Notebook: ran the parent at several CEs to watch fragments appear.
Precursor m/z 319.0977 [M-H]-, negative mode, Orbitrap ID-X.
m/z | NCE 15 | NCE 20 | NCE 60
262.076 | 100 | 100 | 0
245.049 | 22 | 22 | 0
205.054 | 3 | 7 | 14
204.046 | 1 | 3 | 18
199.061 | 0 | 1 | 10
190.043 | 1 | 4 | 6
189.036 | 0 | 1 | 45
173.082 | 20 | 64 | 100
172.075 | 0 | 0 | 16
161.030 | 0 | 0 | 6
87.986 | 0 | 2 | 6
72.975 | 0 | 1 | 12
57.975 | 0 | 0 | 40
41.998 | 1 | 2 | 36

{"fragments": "262.076 C11H12N5OS-; 245.049 C11H9N4OS-; 205.054 C9H9N4S-; 204.046 C9H8N4S-; 189.036 C9H7N3S-; 72.975 C2HOS-; 57.975 CNS-; 41.998 CNO-", "formula": "C13H16N6O2S", "smiles": "CNC(=O)NC(=O)CSc1nnc(-c2ccc(C)cc2)n1N"}
